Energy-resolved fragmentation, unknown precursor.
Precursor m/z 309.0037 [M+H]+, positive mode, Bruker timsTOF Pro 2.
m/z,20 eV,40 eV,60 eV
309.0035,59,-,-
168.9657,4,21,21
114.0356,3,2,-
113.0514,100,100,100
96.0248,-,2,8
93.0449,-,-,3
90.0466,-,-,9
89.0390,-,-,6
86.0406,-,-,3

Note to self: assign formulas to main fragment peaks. 113.0514 C5H6FN2+. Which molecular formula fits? C13H10BrFN2O. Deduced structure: O=C(Cc1ccccc1Br)Nc1ccncc1F. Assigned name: 2-(2-bromophenyl)-N-(3-fluoropyridin-4-yl)acetamide.
